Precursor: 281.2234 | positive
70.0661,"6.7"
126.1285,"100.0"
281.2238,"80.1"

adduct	[M+H]+
neutral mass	280.2151
candidate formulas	C13H29FN2O3 (-0.3 ppm), C9H28N8S (+1.3 ppm), C16H28N2O2 (+3.7 ppm); 6 CHNOPSFCl formulas within 10 ppm
formula	C16H28N2O2
diagnostic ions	70.0661 = pyrrolinium (proline/pyrrolidine immonium)
smiles	CC(C)CN1CCCC1C(=O)N1CCOC2CCCC21
name	rac-2-[(4aR,7aS)-octahydrocyclopenta[b][1,4]oxazine-4-carbonyl]-1-(2-methylpropyl)pyrrolidine
instrument	Bruker timsTOF Pro 2
collision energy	stepped 20/40/60 eV
ccs	168.0
